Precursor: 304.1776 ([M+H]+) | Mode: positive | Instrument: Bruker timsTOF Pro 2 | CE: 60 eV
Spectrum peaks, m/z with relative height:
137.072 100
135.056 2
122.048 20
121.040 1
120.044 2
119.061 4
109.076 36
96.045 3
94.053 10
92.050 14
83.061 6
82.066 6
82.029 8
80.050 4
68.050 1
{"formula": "C15H21N5O2", "smiles": "N(C(=O)c1cn(C)nc1CC)C1CCCC1Oc1cn[nH]c1"}
